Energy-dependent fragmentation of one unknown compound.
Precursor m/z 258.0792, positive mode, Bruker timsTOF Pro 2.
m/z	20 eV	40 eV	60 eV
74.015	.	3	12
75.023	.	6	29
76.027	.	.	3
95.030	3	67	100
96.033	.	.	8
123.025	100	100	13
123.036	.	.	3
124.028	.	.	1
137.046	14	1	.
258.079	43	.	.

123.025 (C7H4FO+) is most intense at low collision energy but is overtaken by 95.030 (C6H4F+) at high collision energy.
Adduct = [M+H]+
Formula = C12H8FN5O
Smiles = n1cnn2c(NC(=O)c3ccc(F)cc3)ccnc12
Name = 4-fluoro-N-{[1,2,4]triazolo[1,5-a]pyrimidin-7-yl}benzamide
